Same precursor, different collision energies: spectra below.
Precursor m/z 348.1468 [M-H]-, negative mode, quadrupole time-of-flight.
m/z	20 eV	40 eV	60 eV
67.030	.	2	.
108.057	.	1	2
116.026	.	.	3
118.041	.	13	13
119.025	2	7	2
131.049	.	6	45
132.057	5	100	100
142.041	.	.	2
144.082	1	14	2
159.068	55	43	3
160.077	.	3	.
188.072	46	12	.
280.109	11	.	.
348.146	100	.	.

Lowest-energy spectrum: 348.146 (C19H18N5O2-) on top. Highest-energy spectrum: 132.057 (C7H6N3-) on top.
1. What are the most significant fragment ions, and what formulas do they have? 280.109 C16H14N3O2-; 188.072 C11H10NO2-; 159.068 C8H7N4-; 144.082 C10H10N-; 132.057 C7H6N3-; 131.049 C9H7O-; 118.041 C6H4N3-
2. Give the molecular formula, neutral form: C19H19N5O2
3. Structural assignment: Cc1cc(C)cc(C(=O)NCC(=O)Nc2cccnc2-n2cccn2)c1
